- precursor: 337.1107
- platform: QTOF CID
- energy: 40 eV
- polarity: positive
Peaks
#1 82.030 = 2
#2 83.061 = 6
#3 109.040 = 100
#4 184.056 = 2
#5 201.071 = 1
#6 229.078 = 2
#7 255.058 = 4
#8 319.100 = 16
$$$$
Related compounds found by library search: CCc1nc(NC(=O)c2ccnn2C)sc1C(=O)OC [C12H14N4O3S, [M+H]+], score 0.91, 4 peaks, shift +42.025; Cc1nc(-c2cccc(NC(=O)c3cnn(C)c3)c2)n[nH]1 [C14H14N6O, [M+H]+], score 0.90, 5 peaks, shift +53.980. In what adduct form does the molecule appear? [M+H]+. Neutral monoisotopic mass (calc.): 336.1023. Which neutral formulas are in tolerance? C12H15F3N4O4 (-3.3 ppm), C18H13FN4O2 (+3.5 ppm), C18H22ClO2P (-3.5 ppm); 83 CHNOPSFCl formulas within 10 ppm. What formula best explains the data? C18H13FN4O2. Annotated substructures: amide, nitrile, benzene ring, pyrazole, aryl fluoride. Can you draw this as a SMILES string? Cn1cc(C(=O)Nc2ccc(Oc3ccccc3C#N)c(F)c2)cn1. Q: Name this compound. N-[4-(2-cyanophenoxy)-3-fluorophenyl]-1-methyl-1H-pyrazole-4-carboxamide.
